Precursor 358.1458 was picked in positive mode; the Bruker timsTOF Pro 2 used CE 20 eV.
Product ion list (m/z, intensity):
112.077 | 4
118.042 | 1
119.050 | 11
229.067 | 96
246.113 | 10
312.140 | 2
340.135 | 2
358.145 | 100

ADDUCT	[M+H]+
CANDIDATE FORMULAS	C20H20FNO4 (+2.5 ppm), C12H25ClFN5O2S (-4.6 ppm), C15H21ClFN5O2 (+4.9 ppm), C10H24N5O7P (-7.9 ppm); 69 CHNOPSFCl formulas within 10 ppm
FORMULA	C20H20FNO4
PRECURSOR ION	C20H21FNO4+
FRAGMENTS	229.067 C14H10FO2+, 112.077 C6H10NO+
RDBE	11
GROUPS	carboxylic acid, amide, benzene ring, piperidine, aryl fluoride
NAME	1-{3-[(3-fluorophenoxy)methyl]benzoyl}piperidine-4-carboxylic acid
SMILES	OC(=O)C1CCN(C(=O)c2cccc(COc3cccc(F)c3)c2)CC1
